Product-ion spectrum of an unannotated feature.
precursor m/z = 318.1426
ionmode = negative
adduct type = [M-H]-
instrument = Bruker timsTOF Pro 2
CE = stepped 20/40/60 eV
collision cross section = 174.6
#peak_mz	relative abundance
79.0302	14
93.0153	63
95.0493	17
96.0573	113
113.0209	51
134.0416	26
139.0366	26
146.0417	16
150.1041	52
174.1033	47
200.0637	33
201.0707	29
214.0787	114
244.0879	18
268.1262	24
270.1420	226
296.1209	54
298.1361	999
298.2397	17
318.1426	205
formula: C17H19F2N3O
smiles: Cc1cnn(CC2CC2)c1NC(=O)CCc1cc(F)ccc1F
